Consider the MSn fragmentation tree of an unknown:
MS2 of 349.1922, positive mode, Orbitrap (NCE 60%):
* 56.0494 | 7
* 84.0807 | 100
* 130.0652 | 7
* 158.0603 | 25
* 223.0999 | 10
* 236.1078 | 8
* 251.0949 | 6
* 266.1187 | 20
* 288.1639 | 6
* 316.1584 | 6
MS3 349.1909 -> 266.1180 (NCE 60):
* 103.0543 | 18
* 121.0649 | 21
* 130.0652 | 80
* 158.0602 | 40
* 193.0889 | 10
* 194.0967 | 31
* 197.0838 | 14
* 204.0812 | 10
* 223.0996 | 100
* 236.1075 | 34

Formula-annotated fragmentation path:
C22H25N2O2+ -(C5H9N)-> C17H16NO2+
- Adduct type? [M+H]+
- Formula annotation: C22H24N2O2
- What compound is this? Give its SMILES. COc1ccc(-c2cc(C(O)C3CCCCN3)c3ccccc3n2)cc1
